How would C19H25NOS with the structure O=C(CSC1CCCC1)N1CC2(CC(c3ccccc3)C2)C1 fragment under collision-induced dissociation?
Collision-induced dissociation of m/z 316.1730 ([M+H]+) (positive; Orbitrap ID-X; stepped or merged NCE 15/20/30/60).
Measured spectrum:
316.1727 100 C19H26NOS+
248.1105 43 C14H18NOS+
215.0866 33
174.1278 8 C12H16N+
157.1010 22 C12H13+
142.0774 8 C11H10+
129.0696 40 C10H9+
128.0618 4 C10H8+
117.0695 3 C9H9+
115.0545 9 C9H7+
104.0163 4 C3H6NOS+
92.0163 4
91.0539 49 C7H7+
79.0539 6 C6H7+
69.0696 7 C5H9+
67.0539 5 C5H7+
